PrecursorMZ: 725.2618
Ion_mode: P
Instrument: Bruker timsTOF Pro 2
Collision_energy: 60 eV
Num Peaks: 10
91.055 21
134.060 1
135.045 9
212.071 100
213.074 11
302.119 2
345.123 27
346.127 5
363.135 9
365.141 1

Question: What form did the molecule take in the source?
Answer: [2M+H]+
Question: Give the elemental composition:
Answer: C21H18N2O4
Question: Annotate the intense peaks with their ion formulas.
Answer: 363.135 C21H19N2O4+; 345.123 C21H17N2O3+; 212.071 C13H10NO2+; 135.045 C8H7O2+; 91.055 C7H7+
Question: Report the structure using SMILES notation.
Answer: O=C(O)c1cccc(CNC(=O)c2cccn(Cc3ccccc3)c2=O)c1
